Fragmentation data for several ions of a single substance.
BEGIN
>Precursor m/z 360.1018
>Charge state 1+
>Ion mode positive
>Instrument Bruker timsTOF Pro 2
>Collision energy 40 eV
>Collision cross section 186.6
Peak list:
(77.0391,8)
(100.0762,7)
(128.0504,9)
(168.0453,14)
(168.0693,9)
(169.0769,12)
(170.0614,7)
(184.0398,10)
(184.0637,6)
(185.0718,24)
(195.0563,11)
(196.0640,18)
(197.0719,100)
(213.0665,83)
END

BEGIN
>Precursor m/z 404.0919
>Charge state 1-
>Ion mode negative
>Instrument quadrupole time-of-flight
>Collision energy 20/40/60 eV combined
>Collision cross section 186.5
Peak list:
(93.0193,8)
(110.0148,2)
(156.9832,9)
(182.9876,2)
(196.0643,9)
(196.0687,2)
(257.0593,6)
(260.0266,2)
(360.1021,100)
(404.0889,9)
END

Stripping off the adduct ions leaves 359.0945 from 360.1018 as [M+H]+, 359.0937 from 404.0919 as [M+HCOO]-.
Formula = C17H17N3O4S
Fragments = from the [M+H]+ precursor, 197.0719 C12H9N2O+; 195.0563 C12H7N2O+; 169.0769 C11H9N2+; 100.0762 C5H10NO+; 77.0391 C6H5+
Smiles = O=S(=O)(c1cnc2onc(-c3ccccc3)c2c1)N1CCC(O)CC1
